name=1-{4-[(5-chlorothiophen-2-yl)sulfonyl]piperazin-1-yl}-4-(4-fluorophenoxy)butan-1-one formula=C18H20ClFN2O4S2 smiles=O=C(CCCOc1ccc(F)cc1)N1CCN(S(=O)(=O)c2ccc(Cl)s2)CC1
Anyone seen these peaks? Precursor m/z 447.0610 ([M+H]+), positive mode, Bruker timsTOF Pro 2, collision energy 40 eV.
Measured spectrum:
> 30 %: [335.0290]
5–30 %: [69.0336; 85.0762; 99.0685; 100.0758; 125.0404; 126.0792; 127.0996; 144.9518; 149.0386; 153.1027; 154.1106; 163.0557; 180.9183; 181.0670; 267.0026]
≤ 5 %: [153.0714]
